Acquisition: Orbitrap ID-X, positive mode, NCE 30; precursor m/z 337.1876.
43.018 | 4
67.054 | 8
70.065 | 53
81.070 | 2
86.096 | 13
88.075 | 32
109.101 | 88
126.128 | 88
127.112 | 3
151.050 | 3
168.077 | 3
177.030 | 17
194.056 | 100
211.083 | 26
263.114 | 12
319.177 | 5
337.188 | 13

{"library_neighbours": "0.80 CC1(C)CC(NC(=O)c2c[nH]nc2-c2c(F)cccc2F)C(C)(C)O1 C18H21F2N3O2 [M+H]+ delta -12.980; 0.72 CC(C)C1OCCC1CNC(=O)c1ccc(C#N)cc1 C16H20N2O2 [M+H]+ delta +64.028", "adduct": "[M+H]+", "neutral_mass": "336.1798", "candidate_formulas": "C16H24N4O4 (+1.7 ppm), C14H26F2N4OS (+2.3 ppm), C11H25ClN8O2 (+4.2 ppm), C10H25N8O3P (+4.8 ppm); 14 CHNOPSFCl formulas within 5 ppm", "formula": "C16H24N4O4", "rdbe": "7", "smiles": "COc1ncc(NC(=O)NC2CC(C)(C)OC2(C)C)cc1C(N)=O"}
